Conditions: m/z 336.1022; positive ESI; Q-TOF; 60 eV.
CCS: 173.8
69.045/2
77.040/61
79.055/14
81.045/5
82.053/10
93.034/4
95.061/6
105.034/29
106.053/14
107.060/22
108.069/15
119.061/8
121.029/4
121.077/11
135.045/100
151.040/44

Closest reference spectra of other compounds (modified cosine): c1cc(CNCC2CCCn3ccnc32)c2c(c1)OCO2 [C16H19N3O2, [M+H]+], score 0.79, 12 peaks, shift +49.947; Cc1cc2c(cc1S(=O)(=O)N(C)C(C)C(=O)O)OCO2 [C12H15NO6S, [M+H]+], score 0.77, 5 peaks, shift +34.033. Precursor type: [M+H]+. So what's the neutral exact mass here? 335.0940. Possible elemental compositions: C8H14F5N7S (-0.7 ppm), C15H17N3O4S (+2.8 ppm), C8H17F3N5O4P (-6.3 ppm), C15H14FN3O5 (+9.5 ppm); 78 CHNOPSFCl formulas within 10 ppm. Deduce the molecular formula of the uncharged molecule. C15H17N3O4S. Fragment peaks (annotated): 135.045 C8H7O2+; 105.034 C7H5O+; 77.040 C6H5+. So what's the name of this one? 2-{1-[(6-methyl-1,3-dioxaindan-5-yl)sulfonyl]pyrrolidin-2-yl}-1H-imidazole. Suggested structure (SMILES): O=S(=O)(c1cc2c(cc1C)OCO2)N1CCCC1c1ncc[nH]1.
